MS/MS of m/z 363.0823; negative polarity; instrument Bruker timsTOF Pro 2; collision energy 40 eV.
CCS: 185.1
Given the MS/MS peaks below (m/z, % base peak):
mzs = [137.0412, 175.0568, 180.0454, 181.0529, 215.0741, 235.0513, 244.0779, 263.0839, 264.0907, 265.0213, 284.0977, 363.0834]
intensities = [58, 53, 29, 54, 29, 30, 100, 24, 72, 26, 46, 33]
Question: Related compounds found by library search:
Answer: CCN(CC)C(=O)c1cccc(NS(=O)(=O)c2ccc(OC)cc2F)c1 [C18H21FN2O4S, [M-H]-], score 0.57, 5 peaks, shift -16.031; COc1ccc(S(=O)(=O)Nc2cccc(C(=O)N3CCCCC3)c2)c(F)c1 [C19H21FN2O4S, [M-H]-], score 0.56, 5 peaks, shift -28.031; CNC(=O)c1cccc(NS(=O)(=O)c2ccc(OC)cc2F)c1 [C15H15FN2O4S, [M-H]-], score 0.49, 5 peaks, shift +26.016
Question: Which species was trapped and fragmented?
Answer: [M-H]-
Question: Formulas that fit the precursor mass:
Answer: C17H17FN2O4S (+0.7 ppm), C10H25N2O6PS2 (+1.1 ppm), C10H21ClN2O10 (+3.0 ppm), C12H12N8O6 (+4.4 ppm); 137 CHNOPSFCl formulas within 10 ppm
Question: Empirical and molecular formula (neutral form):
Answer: C17H17FN2O4S
Question: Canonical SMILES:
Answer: COc1ccc(S(=O)(=O)Nc2cccc(C(=O)NC3CC3)c2)c(F)c1
